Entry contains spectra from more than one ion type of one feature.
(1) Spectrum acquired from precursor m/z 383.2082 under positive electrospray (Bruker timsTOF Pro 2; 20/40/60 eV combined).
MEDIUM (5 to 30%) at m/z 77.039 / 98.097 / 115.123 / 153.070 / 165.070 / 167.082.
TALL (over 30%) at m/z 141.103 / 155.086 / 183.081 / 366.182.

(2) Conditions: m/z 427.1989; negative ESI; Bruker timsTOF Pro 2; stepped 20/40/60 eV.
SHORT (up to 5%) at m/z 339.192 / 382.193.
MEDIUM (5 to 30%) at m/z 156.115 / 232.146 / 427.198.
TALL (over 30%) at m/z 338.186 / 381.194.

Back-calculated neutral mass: 382.2009 from 383.2082 as [M+H]+, 382.2007 from 427.1989 as [M+HCOO]-.
Formula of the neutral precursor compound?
C21H26N4O3
List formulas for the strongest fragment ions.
from the [M+HCOO]- precursor, 381.194 C21H25N4O3-, 338.186 C20H24N3O2-, 232.146 C13H18N3O-, 156.115 C7H14N3O-
Tentative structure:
NC(=O)NCC1CCCN(C(=O)NCc2ccccc2Oc2ccccc2)C1
